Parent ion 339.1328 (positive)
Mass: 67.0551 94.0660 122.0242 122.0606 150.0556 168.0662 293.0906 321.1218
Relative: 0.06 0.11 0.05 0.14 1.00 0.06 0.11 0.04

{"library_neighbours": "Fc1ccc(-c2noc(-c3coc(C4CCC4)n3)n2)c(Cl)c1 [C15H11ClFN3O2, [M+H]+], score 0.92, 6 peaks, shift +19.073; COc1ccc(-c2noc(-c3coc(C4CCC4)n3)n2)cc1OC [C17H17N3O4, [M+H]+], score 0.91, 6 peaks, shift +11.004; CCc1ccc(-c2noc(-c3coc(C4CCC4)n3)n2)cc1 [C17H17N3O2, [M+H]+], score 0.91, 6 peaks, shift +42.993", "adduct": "[M+H]+", "formula": "C17H17F3N2O2", "fragments": "321.1218 C17H16F3N2O+, 293.0906 C15H12F3N2O+, 150.0556 C8H8NO2+, 122.0242 C6H4NO2+", "name": "2-cyclobutyl-N-[4-(3,3,3-trifluoropropyl)phenyl]-1,3-oxazole-4-carboxamide", "smiles": "O=C(Nc1ccc(CCC(F)(F)F)cc1)c1coc(C2CCC2)n1", "instrument": "Bruker timsTOF Pro 2", "collision_energy": "40 eV"}
